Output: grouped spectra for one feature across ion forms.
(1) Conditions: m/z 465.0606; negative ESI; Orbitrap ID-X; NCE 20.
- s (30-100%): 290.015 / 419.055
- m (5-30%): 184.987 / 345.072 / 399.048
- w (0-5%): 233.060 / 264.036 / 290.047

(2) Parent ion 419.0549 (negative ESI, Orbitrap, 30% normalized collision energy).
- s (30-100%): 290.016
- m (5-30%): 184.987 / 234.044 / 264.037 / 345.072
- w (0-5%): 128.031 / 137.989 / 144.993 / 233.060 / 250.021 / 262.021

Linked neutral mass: 420.0624 from 465.0606 as [M+HCOO]-, 420.0622 from 419.0549 as [M-H]-
FORMULA: C19H15ClF2N4OS
FRAGMENTS: from the [M+HCOO]- precursor, 419.055 C19H14ClF2N4OS-; 399.048 C19H13ClFN4OS-
SMILES: O=C(CSc1cc(NCc2ccc(Cl)cc2)ncn1)Nc1cc(F)ccc1F
